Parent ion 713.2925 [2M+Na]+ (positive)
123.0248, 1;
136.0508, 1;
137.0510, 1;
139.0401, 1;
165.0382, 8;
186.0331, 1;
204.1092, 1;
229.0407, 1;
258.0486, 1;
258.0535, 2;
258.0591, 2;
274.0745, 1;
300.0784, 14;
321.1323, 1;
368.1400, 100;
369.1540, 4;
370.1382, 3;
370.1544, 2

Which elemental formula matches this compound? C18H23N3O2S
Canonical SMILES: Cc1ccc(C2CC2C(=O)NC(C)c2nc(C3CCCC3)no2)s1
Instrument: Bruker timsTOF Pro 2
Which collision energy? 60 eV
Collision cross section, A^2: 273.5
